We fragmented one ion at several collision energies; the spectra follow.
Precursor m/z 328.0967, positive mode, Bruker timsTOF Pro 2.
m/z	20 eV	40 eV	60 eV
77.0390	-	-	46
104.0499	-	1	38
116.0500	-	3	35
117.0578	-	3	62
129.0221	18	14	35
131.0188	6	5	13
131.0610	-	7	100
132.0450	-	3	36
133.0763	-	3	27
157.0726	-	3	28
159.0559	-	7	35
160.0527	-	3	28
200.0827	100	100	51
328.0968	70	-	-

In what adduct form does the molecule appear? [M+H]+
Fragment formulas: 200.0827 C11H10N3O+, 129.0221 C5H6ClN2+, 77.0390 C6H5+
Formula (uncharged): C16H14ClN5O
Connectivity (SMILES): Cc1cc(NC(=O)c2nc(C)ncc2Cl)n(-c2ccccc2)n1
Which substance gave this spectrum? 5-chloro-2-methyl-N-(3-methyl-1-phenyl-1H-pyrazol-5-yl)pyrimidine-4-carboxamide
